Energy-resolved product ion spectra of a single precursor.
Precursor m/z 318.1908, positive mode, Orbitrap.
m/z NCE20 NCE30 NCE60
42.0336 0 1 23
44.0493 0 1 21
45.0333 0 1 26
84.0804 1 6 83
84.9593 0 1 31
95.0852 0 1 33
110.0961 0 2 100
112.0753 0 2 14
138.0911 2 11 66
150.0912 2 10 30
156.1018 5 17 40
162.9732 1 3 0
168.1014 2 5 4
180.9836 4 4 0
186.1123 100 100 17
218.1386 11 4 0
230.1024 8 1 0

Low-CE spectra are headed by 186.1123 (C9H16NO3+); high-CE spectra are headed by 110.0961 (C7H12N+).
Question: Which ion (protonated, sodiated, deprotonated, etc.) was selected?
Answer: [M+H]+
Question: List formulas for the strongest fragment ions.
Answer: 218.1386 C10H20NO4+, 186.1123 C9H16NO3+, 156.1018 C8H14NO2+, 150.0912 C9H12NO+, 138.0911 C8H12NO+, 112.0753 C6H10NO+, 110.0961 C7H12N+, 95.0852 C7H11+
Question: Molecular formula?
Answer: C15H27NO6
Question: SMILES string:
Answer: COCOC(C(C)C(=O)O)C1CCCN1C(=O)OC(C)(C)C
Question: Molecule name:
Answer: Monomethyl auristatin E intermediate-2
